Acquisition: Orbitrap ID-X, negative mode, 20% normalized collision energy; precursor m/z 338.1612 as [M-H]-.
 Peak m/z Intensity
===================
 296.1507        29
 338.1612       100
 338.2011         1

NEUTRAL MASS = 339.1695
FORMULA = C18H21N5O2
FRAGMENTS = 296.1507 C16H18N5O-
RDBE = 11
GROUPS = amide; benzene ring; pyrimidine
SMILES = CCc1ccc(CN(C(C)=O)c2nc3nc(C)c(C)c(=O)n3[nH]2)cc1
NAME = N-{5,6-DIMETHYL-7-OXO-4H,7H-[1,2,4]TRIAZOLO[1,5-A]PYRIMIDIN-2-YL}-N-[(4-ETHYLPHENYL)METHYL]ACETAMIDE
